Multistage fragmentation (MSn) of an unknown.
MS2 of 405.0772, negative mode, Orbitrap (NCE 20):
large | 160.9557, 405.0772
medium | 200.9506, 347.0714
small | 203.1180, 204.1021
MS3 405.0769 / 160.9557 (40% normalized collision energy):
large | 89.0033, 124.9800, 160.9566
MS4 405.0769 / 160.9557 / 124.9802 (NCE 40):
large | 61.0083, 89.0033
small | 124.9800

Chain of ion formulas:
C20H19Cl2N2O3-, minus C14H16N2O2 gives C6H3Cl2O-, minus ClH gives C6H2ClO-
adduct: [M-H]-
formula: C20H20Cl2N2O3
smiles: O=C(COc1ccc(Cl)cc1Cl)Nc1ccc(C(=O)N2CCCCC2)cc1
